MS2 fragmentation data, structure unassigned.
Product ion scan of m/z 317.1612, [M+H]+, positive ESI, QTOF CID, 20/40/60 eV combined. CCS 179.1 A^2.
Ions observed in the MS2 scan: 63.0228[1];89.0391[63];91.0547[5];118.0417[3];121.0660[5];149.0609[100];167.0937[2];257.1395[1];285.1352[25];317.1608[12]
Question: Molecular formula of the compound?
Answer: C16H20N4O3
Question: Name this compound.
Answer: 5-{1-[4-(methoxymethyl)benzoyl]piperidin-3-yl}-2,3-dihydro-1H-1,2,4-triazol-3-one
Question: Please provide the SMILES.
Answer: COCc1ccc(C(=O)N2CCCC(c3nc(=O)[nH][nH]3)C2)cc1
